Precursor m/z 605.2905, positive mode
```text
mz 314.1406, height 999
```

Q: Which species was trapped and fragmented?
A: [2M+Na]+
Q: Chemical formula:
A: C13H25NO4S
Q: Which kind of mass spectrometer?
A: Bruker timsTOF Pro 2
Q: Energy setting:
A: 40 eV
Q: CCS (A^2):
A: 246.7
